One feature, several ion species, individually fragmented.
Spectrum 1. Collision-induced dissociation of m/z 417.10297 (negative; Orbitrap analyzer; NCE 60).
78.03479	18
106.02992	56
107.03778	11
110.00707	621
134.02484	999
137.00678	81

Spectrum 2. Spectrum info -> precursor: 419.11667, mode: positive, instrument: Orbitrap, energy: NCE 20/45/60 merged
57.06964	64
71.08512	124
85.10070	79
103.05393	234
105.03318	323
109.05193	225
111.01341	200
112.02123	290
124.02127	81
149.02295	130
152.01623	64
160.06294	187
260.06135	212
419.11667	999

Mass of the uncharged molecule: 418.1102 from 417.10297 as [M-H]-, 418.1094 from 419.11667 as [M+H]+.
Empirical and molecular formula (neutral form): C22H18N4O3S
What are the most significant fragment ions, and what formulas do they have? from the [M-H]- precursor, 137.00678 C7H5OS-, 134.02484 C7H4NO2-, 110.00707 C5H4NS-, 106.02992 C6H4NO-
Annotation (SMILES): O=C(CSc1ccncc1)Nc1ccc(OCc2nnc(-c3ccccc3)o2)cc1
What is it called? N-{4-[(5-PHENYL-1,3,4-OXADIAZOL-2-YL)METHOXY]PHENYL}-2-(PYRIDIN-4-YLSULFANYL)ACETAMIDE
